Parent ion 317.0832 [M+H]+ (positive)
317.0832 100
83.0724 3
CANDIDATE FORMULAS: C12H17ClN4O2S (-0.5 ppm), C9H15ClF2N4O4 (+3.0 ppm), C10H21O7PS (+4.3 ppm); 37 CHNOPSFCl formulas within 5 ppm
FORMULA: C12H17ClN4O2S
GROUPS: sulfonamide, pyrimidine, aryl chloride
SMILES: O=S(=O)(C1CC1)N1CCCN(c2ncc(Cl)cn2)CC1
NAME: 1-(5-chloropyrimidin-2-yl)-4-(cyclopropanesulfonyl)-1,4-diazepane
INSTRUMENT: Orbitrap ID-X
COLLISION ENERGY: 20% (normalized)
